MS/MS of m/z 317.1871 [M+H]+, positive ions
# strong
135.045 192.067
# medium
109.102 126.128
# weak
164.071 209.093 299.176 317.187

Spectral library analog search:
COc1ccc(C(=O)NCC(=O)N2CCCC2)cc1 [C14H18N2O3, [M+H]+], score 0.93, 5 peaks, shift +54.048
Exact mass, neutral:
316.1787
Formula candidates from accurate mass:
C13H27F3N2OS (+0.6 ppm), C18H24N2O3 (+3.6 ppm), C14H28F3O2P (+6.1 ppm), C11H21FN8O2 (+8.5 ppm), C23H24O (-9.1 ppm); 25 CHNOPSFCl formulas within 10 ppm
What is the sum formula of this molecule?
C18H24N2O3
Which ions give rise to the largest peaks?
192.067 C10H10NO3+, 164.071 C9H10NO2+, 135.045 C8H7O2+, 126.128 C8H16N+, 109.102 C8H13+
Structurally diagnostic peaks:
135.045 = methylenedioxybenzyl or methoxybenzoyl
Can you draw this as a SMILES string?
COc1ccc(C(=O)NCC(=O)NCCC2=CCCCC2)cc1
Which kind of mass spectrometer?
Bruker timsTOF Pro 2
CE:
20 eV
Collision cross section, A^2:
184.2
